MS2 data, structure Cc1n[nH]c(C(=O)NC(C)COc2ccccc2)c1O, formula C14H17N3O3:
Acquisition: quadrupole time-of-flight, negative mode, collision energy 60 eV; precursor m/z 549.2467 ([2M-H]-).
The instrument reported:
s (30-100%) | 93.034 [C6H5O-],180.078 [C8H10N3O2-]
m (5-30%) | 123.020 [C5H3N2O2-]
w (0-5%) | 97.040 [C4H5N2O-],150.066 [C7H8N3O-]
